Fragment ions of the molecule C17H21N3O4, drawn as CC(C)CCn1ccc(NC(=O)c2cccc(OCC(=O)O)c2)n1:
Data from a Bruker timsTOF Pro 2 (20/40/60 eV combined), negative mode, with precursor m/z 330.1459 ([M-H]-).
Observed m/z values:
{"data": [[93.034, 64], [108.020, 47], [178.098, 25], [200.046, 71], [201.054, 32], [202.062, 76], [272.140, 1000], [286.156, 43], [330.145, 114]]}
